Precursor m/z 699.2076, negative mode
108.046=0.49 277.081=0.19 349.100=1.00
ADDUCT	[2M-H]-
FORMULA	C17H16F2N2O4
FRAGMENTS	349.100 C17H15F2N2O4-; 108.046 C6H6NO-
NAME	3-[1-(5-cyclopropyl-1,2-oxazol-3-yl)-N-[(2,3-difluorophenyl)methyl]formamido]propanoic acid
SMILES	O=C(O)CCN(Cc1cccc(F)c1F)C(=O)c1cc(C2CC2)on1
INSTRUMENT	Bruker timsTOF Pro 2
COLLISION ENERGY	20/40/60 eV combined
CCS	245.1
